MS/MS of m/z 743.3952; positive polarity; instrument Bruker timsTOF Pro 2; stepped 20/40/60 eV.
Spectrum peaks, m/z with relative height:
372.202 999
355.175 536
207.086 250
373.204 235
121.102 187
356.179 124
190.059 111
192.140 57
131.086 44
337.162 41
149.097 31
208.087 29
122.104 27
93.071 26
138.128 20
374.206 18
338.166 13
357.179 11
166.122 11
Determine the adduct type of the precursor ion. [2M+H]+. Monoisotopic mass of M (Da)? 371.1933. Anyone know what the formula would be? C17H24F3N5O. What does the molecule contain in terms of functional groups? amide, primary amine, pyrimidine, trifluoromethyl. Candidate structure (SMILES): NC1C2CCCC1CC(C(=O)NCCNc1nccc(C(F)(F)F)n1)C2.
